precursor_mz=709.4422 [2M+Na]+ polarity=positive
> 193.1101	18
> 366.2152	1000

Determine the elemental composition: C20H29N3O2
Instrument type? Bruker timsTOF Pro 2
Collision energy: stepped 20/40/60 eV
CCS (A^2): 261.2
